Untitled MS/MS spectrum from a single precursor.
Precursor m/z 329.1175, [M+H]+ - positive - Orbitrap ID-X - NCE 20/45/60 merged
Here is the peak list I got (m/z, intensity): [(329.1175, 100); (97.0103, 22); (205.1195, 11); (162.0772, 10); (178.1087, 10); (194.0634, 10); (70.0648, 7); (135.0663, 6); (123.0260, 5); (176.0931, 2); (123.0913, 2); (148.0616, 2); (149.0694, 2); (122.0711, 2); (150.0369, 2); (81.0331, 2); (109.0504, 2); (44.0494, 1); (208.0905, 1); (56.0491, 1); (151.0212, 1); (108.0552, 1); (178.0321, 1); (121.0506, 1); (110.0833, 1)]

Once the [M+H]+ adduct is accounted for, M = 329.1175 - 1.0073 = 328.1102 Da.
Neutral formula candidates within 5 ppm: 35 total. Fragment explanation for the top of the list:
C15H16N6OS -1.2 ppm, 100%
C10H16F4N6S +2.7 ppm, 63%
C12H17FN6O2S -4.7 ppm, 100%
Coverage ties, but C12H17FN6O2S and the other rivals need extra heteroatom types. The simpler C15H16N6OS is right (-1.2 ppm; RDBE 11).
Explained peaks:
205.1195 C9H13N6+, loss of C6H4OS
194.0634 C10H12NOS+, loss of C5H5N5
178.1087 C8H12N5+, loss of C7H5NOS
162.0772 C7H8N5+, loss of C8H9NOS
97.0103 C5H5S+, loss of C10H12N6O
Bond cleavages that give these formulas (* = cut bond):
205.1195 *N1CCN(c2cnn3cnnc3c2)CC1
194.0634 *CCN(CC*)C(=O)Cc1cccs1
97.0103 *Cc1cccs1
Identified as 2-(THIOPHEN-2-YL)-1-(4-{[1,2,4]TRIAZOLO[4,3-B]PYRIDAZIN-7-YL}PIPERAZIN-1-YL)ETHAN-1-ONE (C15H16N6OS); SMILES: O=C(Cc1cccs1)N1CCN(c2cnn3cnnc3c2)CC1
